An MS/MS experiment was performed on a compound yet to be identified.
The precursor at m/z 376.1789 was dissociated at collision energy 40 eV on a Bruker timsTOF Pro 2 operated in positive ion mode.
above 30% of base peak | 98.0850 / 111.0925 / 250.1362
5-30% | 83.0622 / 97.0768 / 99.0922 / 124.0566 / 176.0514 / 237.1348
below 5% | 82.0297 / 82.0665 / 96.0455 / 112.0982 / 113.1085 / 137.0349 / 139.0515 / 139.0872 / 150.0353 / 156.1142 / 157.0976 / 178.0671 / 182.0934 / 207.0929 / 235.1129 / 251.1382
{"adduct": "[M+H]+", "neutral_mass": "375.1707", "fragments": "250.1362 C13H17FN3O+; 111.0925 C6H11N2+; 98.0850 C5H10N2+", "formula": "C18H22FN5O3", "groups": "amide; tertiary amine; benzene ring; piperazine; aryl fluoride", "smiles": "Cc1cc(NC(=O)CN2CCN(CC(=O)Nc3ccc(F)cc3)CC2)on1"}
